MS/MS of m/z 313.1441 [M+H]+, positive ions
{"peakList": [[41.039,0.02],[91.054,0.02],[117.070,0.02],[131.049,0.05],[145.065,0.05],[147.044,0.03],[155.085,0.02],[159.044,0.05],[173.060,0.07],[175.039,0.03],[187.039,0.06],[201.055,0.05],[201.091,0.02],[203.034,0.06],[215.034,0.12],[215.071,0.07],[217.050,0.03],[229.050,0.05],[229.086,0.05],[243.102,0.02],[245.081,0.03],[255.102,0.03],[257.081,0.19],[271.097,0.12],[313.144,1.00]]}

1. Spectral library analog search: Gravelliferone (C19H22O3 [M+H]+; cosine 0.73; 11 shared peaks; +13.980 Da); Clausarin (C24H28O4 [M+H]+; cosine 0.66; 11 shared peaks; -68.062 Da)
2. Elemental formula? C19H20O4
3. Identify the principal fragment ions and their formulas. 271.097 C16H15O4+, 257.081 C15H13O4+, 215.071 C13H11O3+, 215.034 C12H7O4+, 173.060 C11H9O2+
4. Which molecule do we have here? nor-Dentatin
5. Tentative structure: C=CC(C)(C)c1c2c(c(O)c3ccc(=O)oc13)C=CC(C)(C)O2
6. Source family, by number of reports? Rutaceae
7. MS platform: Orbitrap ID-X
8. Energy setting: stepped or merged NCE 20/30/45/60
